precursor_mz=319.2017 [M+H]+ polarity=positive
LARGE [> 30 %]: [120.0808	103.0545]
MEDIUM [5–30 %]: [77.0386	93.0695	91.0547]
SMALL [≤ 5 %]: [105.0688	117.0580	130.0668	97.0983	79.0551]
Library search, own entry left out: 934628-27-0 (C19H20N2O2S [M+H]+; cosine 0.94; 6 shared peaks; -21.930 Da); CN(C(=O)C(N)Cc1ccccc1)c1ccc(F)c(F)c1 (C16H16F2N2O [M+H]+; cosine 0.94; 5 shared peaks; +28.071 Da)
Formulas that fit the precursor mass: C18H26N2O3 (+0.3 ppm), C8H24F2N8O3 (+1.5 ppm), C11H26N8OS (-1.9 ppm); 16 CHNOPSFCl formulas within 10 ppm
Formula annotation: C18H26N2O3
Fragment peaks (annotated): 120.0808 C8H10N+, 103.0545 C8H7+, 77.0386 C6H5+
Which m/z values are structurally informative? 120.0808 = phenylalanine immonium, 91.0547 = benzyl/tropylium, 77.0386 = phenyl
Identify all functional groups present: amide; benzene ring
Deduced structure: CC1CCCC(OCC(=O)NC(Cc2ccccc2)C(N)=O)C1
Which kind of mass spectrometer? Bruker timsTOF Pro 2
Which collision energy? 60 eV
CCS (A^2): 179.7
